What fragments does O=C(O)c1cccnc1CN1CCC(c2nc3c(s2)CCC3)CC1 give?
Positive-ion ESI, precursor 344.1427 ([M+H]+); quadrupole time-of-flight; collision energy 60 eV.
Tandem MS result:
strong (>30%): 96.081 [C6H10N+] 178.069 [C10H12NS+]
medium (5-30%): 80.049 [C5H6N+] 92.049 [C6H6N+] 93.057 [C6H7N+] 94.065 [C6H8N+] 108.044 [C6H6NO+] 126.038 [C6H8NS+] 136.040 [C7H6NO2+] 138.038 [C7H8NS+] 152.053 [C8H10NS+] 163.045 [C9H9NS+] 180.065 192.084 [C11H14NS+]
weak (<5%): 150.037 [C8H8NS+] 177.060 [C10H11NS+]
CCS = 178.7
